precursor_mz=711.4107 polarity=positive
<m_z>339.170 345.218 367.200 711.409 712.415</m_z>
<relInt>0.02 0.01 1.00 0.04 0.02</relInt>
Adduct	[2M+Na]+
Neutral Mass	344.2100
Formula	C20H28N2O3
Groups	amide, benzene ring, morpholine
Smiles	CC(C)(C)c1ccc(C2(C(=O)N3CCOC(C(N)=O)C3)CCC2)cc1
Instrument	Bruker timsTOF Pro 2
Collision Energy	20/40/60 eV combined
Ccs	269.6
